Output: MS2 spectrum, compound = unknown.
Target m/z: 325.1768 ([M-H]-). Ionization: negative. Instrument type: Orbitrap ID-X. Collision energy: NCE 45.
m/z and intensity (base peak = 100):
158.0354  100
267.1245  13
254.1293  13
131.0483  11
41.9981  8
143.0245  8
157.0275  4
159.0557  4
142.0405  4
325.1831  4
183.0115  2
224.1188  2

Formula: C17H22N6O
Smiles: CCn1nnnc1-c1cccc(NC(=O)N2CCC(C3CC3)C2)c1
